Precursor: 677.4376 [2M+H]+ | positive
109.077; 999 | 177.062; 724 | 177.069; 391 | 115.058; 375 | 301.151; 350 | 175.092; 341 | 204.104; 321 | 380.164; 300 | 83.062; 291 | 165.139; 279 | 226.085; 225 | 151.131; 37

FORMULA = C17H30N4OS
PRECURSOR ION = C34H61N8O2S2+
FRAGMENTS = 115.058 C6H11S+, 109.077 C6H9N2+, 83.062 C4H7N2+
SMILES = Cc1nn(C(C)(C)C)cc1C(C)NC(=O)NCC1(C)CCCS1
INSTRUMENT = Bruker timsTOF Pro 2
COLLISION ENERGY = 60 eV
CCS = 257.2
